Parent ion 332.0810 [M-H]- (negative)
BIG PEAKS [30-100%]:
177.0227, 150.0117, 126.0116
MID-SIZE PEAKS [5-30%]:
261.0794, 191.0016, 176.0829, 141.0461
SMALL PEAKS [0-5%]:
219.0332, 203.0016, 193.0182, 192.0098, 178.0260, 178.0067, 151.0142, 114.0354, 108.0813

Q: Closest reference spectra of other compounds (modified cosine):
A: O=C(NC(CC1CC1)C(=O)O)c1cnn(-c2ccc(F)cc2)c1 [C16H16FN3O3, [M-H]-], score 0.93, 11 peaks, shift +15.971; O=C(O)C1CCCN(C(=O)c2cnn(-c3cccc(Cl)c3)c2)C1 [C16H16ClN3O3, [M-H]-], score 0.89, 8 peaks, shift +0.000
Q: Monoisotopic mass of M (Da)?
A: 333.0880
Q: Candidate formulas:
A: C16H16ClN3O3 (+0.8 ppm), C9H18F3N5OS2 (-6.6 ppm), C9H21ClN3O6P (+7.9 ppm); 72 CHNOPSFCl formulas within 10 ppm
Q: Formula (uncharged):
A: C16H16ClN3O3
Q: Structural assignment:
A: CC(NC(=O)c1cnn(-c2cccc(Cl)c2)c1)(C(=O)O)C1CC1
Q: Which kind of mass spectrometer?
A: Bruker timsTOF Pro 2
Q: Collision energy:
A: 40 eV
Q: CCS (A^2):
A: 186.4
